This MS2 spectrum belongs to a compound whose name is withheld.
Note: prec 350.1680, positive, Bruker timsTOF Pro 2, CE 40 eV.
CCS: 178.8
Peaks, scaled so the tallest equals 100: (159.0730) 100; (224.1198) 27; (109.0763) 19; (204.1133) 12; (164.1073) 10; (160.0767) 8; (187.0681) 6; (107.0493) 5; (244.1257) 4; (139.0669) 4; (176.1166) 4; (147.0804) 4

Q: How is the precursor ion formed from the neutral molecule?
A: [M+H]+
Q: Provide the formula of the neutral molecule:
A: C18H21F2N3O2
Q: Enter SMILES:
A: Cc1nn(C(F)F)c(C)c1CC(=O)N1Cc2ccccc2OCC1C
